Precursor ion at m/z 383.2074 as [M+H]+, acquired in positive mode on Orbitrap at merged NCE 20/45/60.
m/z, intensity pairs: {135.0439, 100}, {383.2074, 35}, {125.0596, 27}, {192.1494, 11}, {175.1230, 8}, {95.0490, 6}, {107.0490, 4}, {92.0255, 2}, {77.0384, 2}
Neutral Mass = 382.2005
Precursor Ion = C21H27N4O3+
Diagnostic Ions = 135.0439 = methylenedioxybenzyl or methoxybenzoyl, 77.0384 = phenyl
Formula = C21H26N4O3
Groups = amide; methoxy; aniline nitrogen; benzene ring; pyridine; piperidine
Smiles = c1(N2CCC(CNC(=O)CNC(=O)c3cccc(OC)c3)CC2)ccncc1
